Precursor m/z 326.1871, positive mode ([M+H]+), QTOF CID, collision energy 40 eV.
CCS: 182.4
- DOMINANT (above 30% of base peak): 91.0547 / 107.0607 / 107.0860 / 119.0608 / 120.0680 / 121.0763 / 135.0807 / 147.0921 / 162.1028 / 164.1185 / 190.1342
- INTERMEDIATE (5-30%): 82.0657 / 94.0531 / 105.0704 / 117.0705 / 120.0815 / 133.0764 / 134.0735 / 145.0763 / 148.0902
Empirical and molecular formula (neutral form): C19H23N3O2. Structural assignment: Cc1ccc(OC(C)C(=O)N2CCC(c3ccncn3)CC2)cc1.
